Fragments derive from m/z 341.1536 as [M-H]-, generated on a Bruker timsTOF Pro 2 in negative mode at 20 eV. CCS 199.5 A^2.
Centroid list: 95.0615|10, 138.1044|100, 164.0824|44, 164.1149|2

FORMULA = C17H19FN6O
FRAGMENTS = 164.0824 C8H10N3O-, 95.0615 C5H7N2-
GROUPS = urea, benzene ring, pyrazole, aryl fluoride
SMILES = Cc1cc(CC(C)NC(=O)Nc2cnn(-c3ccccc3F)c2)n[nH]1
